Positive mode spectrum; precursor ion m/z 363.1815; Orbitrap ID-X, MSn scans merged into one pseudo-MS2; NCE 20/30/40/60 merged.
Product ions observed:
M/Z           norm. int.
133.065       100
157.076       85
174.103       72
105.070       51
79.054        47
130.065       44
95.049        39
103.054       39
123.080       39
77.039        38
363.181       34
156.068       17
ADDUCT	[M+H]+
NEUTRAL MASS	362.1743
PRECURSOR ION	C21H23N4O2+
DIAGNOSTIC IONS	77.039 = phenyl
FORMULA	C21H22N4O2
GROUPS	amide; benzene ring; imidazole
SMILES	O=C(NCC(=O)NCc1ccccc1-n1ccnc1)c1cc(C)cc(C)c1
